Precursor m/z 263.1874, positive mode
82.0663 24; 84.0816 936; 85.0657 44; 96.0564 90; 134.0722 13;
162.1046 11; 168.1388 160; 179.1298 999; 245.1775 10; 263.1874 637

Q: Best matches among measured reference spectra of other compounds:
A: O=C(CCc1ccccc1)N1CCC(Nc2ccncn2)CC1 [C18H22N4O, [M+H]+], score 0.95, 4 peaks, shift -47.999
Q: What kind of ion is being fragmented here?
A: [M+H]+
Q: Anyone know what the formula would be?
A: C14H22N4O
Q: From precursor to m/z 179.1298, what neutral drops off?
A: C5H8O
Q: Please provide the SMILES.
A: CC(C)CC(=O)N1CCC(Nc2cnccn2)CC1
Q: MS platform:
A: Bruker timsTOF Pro 2
Q: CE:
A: stepped 20/40/60 eV
Q: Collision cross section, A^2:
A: 163.5
